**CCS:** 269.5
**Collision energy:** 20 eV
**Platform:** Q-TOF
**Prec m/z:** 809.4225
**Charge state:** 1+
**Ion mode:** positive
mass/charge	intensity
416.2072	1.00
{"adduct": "[2M+Na]+", "formula": "C22H27N5O2", "precursor_ion": "C44H54N10NaO4+"}
